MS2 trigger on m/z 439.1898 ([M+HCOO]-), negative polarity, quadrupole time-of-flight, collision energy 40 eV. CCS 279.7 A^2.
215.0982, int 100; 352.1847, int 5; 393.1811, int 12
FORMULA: C21H23FN6O
SMILES: Cc1nnc2n1CC(NC(=O)c1nn(-c3cccc(F)c3)c3c1CCCC3)CC2
